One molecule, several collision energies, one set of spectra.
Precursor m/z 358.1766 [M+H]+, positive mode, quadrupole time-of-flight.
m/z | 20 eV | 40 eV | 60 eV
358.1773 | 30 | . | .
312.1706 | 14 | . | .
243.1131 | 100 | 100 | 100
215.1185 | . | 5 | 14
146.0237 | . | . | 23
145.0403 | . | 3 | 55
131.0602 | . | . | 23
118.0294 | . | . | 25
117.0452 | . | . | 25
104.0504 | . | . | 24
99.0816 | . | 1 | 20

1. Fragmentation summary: 312.1706 C18H22N3O2+; 243.1131 C14H15N2O2+; 215.1185 C13H15N2O+; 146.0237 C8H4NO2+; 145.0403 C8H5N2O+; 131.0602 C8H7N2+; 118.0294 C7H4NO+; 117.0452 C7H5N2+
2. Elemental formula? C19H23N3O4
3. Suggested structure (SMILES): C(c1nc(-c2cccc(C(=O)N3CCCC3C(=O)O)c2)no1)C(C)(C)C
4. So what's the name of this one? (2R)-1-{3-[5-(2,2-dimethylpropyl)-1,2,4-oxadiazol-3-yl]benzoyl}pyrrolidine-2-carboxylic acid
